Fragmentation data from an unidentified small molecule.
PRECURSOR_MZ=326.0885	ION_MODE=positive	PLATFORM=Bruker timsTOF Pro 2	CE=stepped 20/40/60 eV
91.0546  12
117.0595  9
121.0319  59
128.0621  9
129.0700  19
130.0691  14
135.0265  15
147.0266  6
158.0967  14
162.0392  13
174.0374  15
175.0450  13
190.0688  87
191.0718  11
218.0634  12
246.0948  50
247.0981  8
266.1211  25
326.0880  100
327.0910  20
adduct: [M+H]+
formula: C15H19NO3S2
smiles: CCc1sc(=O)n(CCCS(C)(=O)=O)c1-c1ccccc1
